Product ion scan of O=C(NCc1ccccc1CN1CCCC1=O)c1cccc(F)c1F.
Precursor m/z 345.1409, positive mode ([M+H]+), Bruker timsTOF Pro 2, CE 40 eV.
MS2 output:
> 30 % | 105.0706 / 141.0152 [C7H3F2O+]
5–30 % | 118.0656 [C8H8N+] / 188.1076
≤ 5 % | 79.0551 / 103.0551 / 113.0205 [C6H3F2+]
